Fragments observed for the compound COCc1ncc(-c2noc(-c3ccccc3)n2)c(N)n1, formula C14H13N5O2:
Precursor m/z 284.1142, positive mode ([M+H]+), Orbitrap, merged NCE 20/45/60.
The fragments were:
High, > 30 %:
105.0334 / 284.1143 [C14H14N5O2+]
Mid, 5–30 %:
95.0493 / 164.0568 [C6H6N5O+] / 270.0988 [C13H12N5O2+]
Low, ≤ 5 %:
77.0387 [C6H5+]
